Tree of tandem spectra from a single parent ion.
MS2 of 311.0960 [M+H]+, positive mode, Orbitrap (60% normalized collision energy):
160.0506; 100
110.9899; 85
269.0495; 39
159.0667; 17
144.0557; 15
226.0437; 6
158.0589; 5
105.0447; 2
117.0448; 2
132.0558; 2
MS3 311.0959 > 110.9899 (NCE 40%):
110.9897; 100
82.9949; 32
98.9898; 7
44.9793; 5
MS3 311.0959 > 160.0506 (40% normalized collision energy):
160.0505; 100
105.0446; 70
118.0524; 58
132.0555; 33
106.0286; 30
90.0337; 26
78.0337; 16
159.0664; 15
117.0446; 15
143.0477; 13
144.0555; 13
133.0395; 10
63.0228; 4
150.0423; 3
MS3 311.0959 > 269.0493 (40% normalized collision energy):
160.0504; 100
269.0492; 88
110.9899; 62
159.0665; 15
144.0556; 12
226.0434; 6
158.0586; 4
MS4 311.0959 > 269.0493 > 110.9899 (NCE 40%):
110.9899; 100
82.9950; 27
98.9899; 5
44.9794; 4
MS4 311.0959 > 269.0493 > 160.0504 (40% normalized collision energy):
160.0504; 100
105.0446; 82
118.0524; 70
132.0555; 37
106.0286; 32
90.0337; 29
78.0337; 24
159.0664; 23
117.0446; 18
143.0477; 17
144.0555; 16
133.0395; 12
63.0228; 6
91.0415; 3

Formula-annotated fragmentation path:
C16H15N4OS+ -(C3H6)-> C13H9N4OS+
{"formula": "C16H14N4OS", "smiles": "CC(C)n1cnc2ccc(-c3noc(-c4cccs4)n3)cc21", "name": "1-(PROPAN-2-YL)-6-[5-(THIOPHEN-2-YL)-1,2,4-OXADIAZOL-3-YL]-1H-1,3-BENZODIAZOLE"}
